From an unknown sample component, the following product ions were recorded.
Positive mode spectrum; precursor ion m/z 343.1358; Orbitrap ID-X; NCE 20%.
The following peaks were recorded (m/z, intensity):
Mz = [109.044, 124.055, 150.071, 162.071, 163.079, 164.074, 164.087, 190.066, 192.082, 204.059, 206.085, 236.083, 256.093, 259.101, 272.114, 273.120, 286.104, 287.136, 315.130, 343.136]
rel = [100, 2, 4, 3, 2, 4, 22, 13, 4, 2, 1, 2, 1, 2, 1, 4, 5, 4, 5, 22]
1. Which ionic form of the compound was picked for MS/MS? [M+H]+
2. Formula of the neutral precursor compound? C18H16F2N4O
3. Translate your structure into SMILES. Cc1ccc(F)cc1-n1nnc(C(=O)NCc2ccccc2F)c1C
